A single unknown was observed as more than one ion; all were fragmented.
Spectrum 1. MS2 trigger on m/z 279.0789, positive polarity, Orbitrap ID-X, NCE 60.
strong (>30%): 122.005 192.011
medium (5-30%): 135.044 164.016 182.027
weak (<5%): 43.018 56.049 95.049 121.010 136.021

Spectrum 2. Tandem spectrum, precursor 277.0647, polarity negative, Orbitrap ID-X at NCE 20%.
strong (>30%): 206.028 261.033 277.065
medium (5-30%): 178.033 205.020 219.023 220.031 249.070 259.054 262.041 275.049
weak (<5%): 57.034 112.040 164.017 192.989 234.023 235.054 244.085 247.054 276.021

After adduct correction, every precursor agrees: 278.0716 from 279.0789 as [M+H]+, 278.0720 from 277.0647 as [M-H]-.
Formula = C13H14N2O3S
Fragments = from the [M-H]- precursor, 261.033 C12H9N2O3S-, 259.054 C13H11N2O2S-, 219.023 C10H7N2O2S-, 206.028 C10H8NO2S-, 178.033 C9H8NOS-
Smiles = CC1(O)CN(C(=O)c2ccc3c(c2)NC(=O)CS3)C1
